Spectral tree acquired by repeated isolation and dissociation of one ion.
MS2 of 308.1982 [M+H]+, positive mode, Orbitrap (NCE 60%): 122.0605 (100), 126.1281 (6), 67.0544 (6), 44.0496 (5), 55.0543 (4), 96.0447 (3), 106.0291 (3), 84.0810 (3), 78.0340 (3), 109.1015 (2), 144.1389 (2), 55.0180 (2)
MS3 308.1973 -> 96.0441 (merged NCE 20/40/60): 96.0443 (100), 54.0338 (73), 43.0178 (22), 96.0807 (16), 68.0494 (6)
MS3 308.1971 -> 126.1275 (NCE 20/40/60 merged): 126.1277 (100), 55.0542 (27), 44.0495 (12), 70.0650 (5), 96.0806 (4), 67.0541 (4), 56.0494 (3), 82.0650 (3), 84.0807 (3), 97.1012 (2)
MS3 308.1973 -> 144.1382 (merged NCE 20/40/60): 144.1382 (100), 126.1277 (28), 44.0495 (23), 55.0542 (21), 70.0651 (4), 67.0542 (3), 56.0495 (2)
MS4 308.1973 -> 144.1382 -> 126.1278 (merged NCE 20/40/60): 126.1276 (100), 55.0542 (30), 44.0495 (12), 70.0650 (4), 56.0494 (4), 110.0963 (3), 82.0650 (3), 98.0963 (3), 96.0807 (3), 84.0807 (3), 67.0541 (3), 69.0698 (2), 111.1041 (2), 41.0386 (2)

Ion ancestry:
C16H26N3O3+ -(C11H20N2O2)-> C5H6NO+
C16H26N3O3+ -(C8H10N2O3)-> C8H16N+
C16H26N3O3+ -(C8H8N2O2)-> C8H18NO+ -(H2O)-> C8H16N+
1. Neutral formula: C16H25N3O3
2. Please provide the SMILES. COc1ccc(CNC(=O)N2CCC(O)CC(C)(C)C2)nc1
